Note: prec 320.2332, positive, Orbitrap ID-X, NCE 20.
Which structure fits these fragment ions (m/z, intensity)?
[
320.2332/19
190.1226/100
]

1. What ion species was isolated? [M+H]+
2. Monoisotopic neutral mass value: 319.2260
3. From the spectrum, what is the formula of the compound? C18H29N3O2
4. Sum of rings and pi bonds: 6
5. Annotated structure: COc1c(N)ccc2c1CCCC(N1CCN(CCO)CC1)C2
